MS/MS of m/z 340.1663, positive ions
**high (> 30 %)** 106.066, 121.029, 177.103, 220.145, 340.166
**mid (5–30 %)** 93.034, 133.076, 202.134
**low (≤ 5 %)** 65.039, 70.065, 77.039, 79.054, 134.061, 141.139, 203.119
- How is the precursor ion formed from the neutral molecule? [M+H]+
- Mass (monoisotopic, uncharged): 339.1583
- Candidate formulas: C19H21N3O3 (+2.2 ppm), C11H22F5N3O3 (+2.6 ppm), C17H26NO4P (-2.7 ppm), C16H22F5NO (-9.2 ppm); 44 CHNOPSFCl formulas within 10 ppm
- What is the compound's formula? C19H21N3O3
- Hallmark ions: 77.039 = phenyl
- Annotation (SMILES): CCc1ccnc(C(=O)N2CCN(C(=O)c3ccc(O)cc3)CC2)c1
- Instrument: Bruker timsTOF Pro 2
- Which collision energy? stepped 20/40/60 eV
- CCS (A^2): 181.1
